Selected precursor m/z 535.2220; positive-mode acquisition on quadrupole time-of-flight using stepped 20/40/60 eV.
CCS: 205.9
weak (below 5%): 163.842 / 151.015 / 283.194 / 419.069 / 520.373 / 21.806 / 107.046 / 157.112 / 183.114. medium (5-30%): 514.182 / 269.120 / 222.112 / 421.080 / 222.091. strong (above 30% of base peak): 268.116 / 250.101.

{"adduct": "[2M+H]+", "formula": "C11H16F3NO3", "fragments": "268.116 C11H17F3NO3+"}
